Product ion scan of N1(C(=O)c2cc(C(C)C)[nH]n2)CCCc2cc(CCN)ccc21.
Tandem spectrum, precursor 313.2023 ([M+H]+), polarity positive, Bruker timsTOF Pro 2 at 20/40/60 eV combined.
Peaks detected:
productMz = np.array([94.0527, 122.0479, 132.0814, 137.0717, 146.0966, 160.1128, 177.1391, 296.1765, 313.2030])
intensity = np.array([6, 11, 26, 100, 2, 61, 3, 63, 15])
CCS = 177.6
